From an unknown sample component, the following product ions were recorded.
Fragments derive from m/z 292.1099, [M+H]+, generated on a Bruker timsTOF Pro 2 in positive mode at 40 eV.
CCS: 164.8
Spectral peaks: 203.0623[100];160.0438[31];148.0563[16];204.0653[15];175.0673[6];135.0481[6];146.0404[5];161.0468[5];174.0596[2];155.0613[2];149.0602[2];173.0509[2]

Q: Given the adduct [M+H]+, what is the neutral mass? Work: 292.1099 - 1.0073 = 291.1026 Da.
My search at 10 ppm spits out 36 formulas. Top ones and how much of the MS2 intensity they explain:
C15H18NO3P +0.7 ppm, 86%
C14H14FN3O3 +2.4 ppm, 100%
C8H15FN7O2P +6.0 ppm, 98%
C12H11F2N7 -6.1 ppm, 91%
C9H17N5O4S +8.6 ppm, 90%
Going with C14H14FN3O3 here - most fragments fit it, +2.4 ppm off, RDBE 9.
Fragment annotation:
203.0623 C11H8FN2O+, loss of C3H7NO2
175.0673 C10H8FN2+, loss of C4H7NO3
160.0438 C9H5FN2+, loss of C5H10NO3
146.0404 C9H5FN+, loss of C5H10N2O3
Q: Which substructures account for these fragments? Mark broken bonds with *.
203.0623 *C(=O)c1ccn(-c2ccc(F)cc2C)n1
175.0673 *c1ccn(-c2ccc(F)cc2C)n1
160.0438 *c1ccn(-c2ccc(F)cc2*)n1
The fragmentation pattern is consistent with c1cc(F)cc(C)c1-n1ccc(C(=O)N(C)CC(=O)O)n1, formula C14H14FN3O3.
